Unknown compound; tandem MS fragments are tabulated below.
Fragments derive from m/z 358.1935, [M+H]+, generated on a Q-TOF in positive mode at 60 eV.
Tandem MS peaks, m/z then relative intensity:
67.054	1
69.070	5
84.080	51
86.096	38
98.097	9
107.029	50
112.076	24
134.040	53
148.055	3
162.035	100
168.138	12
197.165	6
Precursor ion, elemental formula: C20H25FN3O2+. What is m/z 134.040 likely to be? C8H5FN+. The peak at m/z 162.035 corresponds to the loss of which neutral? C11H20N2O. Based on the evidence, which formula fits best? C20H24FN3O2. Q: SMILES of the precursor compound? O=C(c1cc2cc(F)ccc2[nH]1)N1CCC(C(=O)N2CCCCC2)CC1.
